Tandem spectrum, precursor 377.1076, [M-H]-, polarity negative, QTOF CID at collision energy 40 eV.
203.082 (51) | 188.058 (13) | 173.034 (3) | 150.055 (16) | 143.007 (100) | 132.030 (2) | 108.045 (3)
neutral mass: 378.1146
formula: C19H20ClFN2O3
fragments: 203.082 C11H11N2O2-; 188.058 C10H8N2O2-; 143.007 C7H5ClF-
smiles: Cn1cc(C(=O)NC2(Cc3ccc(F)cc3Cl)CCOCC2)ccc1=O
